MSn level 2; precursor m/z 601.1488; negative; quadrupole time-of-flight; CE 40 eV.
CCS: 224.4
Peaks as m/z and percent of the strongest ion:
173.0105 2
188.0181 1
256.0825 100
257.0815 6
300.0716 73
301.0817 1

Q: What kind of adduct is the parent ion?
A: [2M-H]-
Q: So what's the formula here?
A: C13H16FNO4S
Q: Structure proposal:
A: Cc1cc(F)cc(S(=O)(=O)N2CC(C)C(C(=O)O)C2)c1
Q: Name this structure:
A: rac-(3R,4R)-1-(3-fluoro-5-methylbenzenesulfonyl)-4-methylpyrrolidine-3-carboxylic acid
